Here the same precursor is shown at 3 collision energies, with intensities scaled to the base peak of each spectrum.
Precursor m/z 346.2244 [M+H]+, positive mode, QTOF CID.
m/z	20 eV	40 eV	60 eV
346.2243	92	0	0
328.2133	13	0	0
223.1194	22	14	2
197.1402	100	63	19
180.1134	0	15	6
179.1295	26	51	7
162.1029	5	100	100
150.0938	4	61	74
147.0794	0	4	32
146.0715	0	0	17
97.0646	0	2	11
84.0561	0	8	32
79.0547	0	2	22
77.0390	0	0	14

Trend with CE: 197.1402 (C9H17N4O+) dominant early, 162.1029 (C9H12N3+) dominant late.
fragments: 328.2133 C18H26N5O+, 223.1194 C10H15N4O2+, 197.1402 C9H17N4O+, 180.1134 C9H14N3O+, 179.1295 C9H15N4+, 162.1029 C9H12N3+, 150.0938 C9H12NO+, 146.0715 C8H8N3+
formula: C18H27N5O2
smiles: CC(C)Cc1c[nH]c(C(=O)NCC2CC(c3nncn3C)CC2O)c1
